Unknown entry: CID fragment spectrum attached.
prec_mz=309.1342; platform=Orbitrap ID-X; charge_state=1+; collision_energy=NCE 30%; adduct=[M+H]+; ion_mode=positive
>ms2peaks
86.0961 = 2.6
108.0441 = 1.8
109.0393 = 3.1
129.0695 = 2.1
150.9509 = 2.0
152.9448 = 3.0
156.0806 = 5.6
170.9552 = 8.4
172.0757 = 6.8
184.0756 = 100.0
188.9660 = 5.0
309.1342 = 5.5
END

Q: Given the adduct [M+H]+, what is the neutral mass? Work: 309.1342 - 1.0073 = 308.1269 Da.
Within 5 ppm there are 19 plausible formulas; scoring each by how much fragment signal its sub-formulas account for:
C17H16N4O2 -1.3 ppm, 87%
C8H18FN8O2P -1.7 ppm, 87%
C9H18ClFN8O -2.2 ppm, 87%
C10H13FN10O +3.7 ppm, 87%
Candidate C17H16N4O2 preferred (-1.3 ppm, RDBE 12); candidates such as C10H13FN10O achieve the same coverage only with more heteroatom kinds.
Interpreting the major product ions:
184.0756 C12H10NO+, loss of C5H7N3O
172.0757 C11H10NO+, loss of C6H7N3O
156.0806 C11H10N+, loss of C6H7N3O2
109.0393 C5H5N2O+, loss of C12H12N2O
Fragment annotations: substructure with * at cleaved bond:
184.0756 *Cc1cccnc1Oc1ccccc1
172.0757 *c1cccnc1Oc1ccccc1
109.0393 *C(=O)c1ccnn1C
Identity: 1-METHYL-N-[(2-PHENOXYPYRIDIN-3-YL)METHYL]-1H-PYRAZOLE-5-CARBOXAMIDE, C17H16N4O2, structure Cn1nccc1C(=O)NCc1cccnc1Oc1ccccc1.
